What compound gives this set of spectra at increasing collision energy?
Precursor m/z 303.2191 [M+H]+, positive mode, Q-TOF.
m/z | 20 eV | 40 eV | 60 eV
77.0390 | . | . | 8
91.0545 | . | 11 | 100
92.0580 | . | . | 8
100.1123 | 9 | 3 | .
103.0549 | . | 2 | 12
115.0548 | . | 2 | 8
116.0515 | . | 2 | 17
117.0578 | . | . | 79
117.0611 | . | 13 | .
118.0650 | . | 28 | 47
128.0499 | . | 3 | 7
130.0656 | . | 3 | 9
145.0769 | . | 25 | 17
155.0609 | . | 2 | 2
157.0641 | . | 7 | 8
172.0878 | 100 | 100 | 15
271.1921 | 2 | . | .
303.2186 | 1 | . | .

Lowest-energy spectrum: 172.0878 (C10H10N3+) on top. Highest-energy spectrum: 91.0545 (C7H7+) on top.
Fragment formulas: 172.0878 C10H10N3+; 118.0650 C8H8N+; 117.0578 C8H7N+; 116.0515 C8H6N+; 103.0549 C8H7+; 91.0545 C7H7+
Chemical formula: C17H26N4O
Propose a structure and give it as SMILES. CCC(CC)(CNC(C)c1ccc(-n2cncn2)cc1)OC
